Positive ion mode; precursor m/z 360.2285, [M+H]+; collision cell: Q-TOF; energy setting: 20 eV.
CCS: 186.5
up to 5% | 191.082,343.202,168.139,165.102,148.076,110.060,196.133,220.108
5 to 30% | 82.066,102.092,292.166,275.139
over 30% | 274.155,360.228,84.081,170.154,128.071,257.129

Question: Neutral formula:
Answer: C20H29N3O3
Question: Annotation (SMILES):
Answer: NC(=O)c1cccc(CCNC(=O)N2CCC(OC3CCCC3)CC2)c1
